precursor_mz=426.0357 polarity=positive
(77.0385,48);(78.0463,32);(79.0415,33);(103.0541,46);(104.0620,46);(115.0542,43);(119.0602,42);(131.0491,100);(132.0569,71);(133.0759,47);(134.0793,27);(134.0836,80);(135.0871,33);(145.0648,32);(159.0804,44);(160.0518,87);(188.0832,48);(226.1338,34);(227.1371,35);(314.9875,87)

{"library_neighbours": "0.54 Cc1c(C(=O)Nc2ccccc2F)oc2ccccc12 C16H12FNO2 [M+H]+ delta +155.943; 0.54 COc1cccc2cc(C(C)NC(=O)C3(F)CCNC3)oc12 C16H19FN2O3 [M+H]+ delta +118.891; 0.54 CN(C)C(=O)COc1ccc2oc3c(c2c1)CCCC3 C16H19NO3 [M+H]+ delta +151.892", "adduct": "[M+H]+", "formula": "C18H17FINO2", "precursor_ion": "C18H18FINO2+", "fragments": "314.9875 C12H12IO2+; 188.0832 C12H12O2+; 159.0804 C11H11O+; 145.0648 C10H9O+; 78.0463 C6H6+; 77.0385 C6H5+", "diagnostic_ions": "77.0385 = phenyl", "rdbe": "10", "groups": "aniline nitrogen, benzene ring, aryl fluoride, alkyne", "smiles": "C#CCOc1c(I)cc(CNc2ccc(F)cc2)cc1OCC", "instrument": "Orbitrap ID-X, MSn scans merged into one pseudo-MS2", "collision_energy": "merged NCE 20/30/40/60"}
